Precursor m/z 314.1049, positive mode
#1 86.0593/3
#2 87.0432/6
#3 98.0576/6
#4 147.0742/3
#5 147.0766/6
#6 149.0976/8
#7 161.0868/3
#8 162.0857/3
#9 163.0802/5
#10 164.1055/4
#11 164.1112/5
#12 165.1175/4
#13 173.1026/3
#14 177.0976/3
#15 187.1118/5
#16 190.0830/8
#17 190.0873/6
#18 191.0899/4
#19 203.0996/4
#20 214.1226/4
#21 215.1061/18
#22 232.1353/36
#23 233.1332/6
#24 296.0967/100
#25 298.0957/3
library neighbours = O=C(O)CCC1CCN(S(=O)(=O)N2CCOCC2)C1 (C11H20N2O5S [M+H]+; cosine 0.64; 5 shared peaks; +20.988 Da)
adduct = [M+H]+
formula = C14H19NO5S
neutral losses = H2O (water) to 296.0967
rdbe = 6
groups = carboxylic acid; methoxy; sulfonamide; benzene ring
smiles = c1cc(OC)cc2c1CCN(S(=O)(=O)CCCC(=O)O)C2
name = 4-[(7-methoxy-1,2,3,4-tetrahydroisoquinolin-2-yl)sulfonyl]butanoic acid
instrument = Bruker timsTOF Pro 2
collision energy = 20 eV
ccs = 167.8
